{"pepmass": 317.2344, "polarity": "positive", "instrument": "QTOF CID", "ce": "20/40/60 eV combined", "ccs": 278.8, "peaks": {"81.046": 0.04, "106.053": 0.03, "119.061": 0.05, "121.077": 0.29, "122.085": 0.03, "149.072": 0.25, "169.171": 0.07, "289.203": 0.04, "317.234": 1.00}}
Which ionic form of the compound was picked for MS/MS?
[M+H]+
What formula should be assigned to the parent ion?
C18H29N4O+
What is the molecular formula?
C18H28N4O
Anyone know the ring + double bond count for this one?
7
Which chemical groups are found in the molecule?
amide; tertiary amine; imidazole
SMILES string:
O=C(C1CCCc2nccn21)N1CCCN(CC2CCC2)CC1
